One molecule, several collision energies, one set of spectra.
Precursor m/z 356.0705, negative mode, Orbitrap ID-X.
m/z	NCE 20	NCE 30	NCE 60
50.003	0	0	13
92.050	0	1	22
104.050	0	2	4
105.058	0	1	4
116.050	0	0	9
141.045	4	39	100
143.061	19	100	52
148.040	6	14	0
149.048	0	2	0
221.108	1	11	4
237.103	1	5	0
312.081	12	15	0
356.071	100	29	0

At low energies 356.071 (C17H14N3O4S-) dominates the spectrum; 141.045 (C9H5N2-) does so at high energies.
What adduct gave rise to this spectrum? [M-H]-. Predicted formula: C17H15N3O4S. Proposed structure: Cc1cc(NS(=O)(=O)c2cnn(-c3ccccc3)c2)cc(C(=O)O)c1.
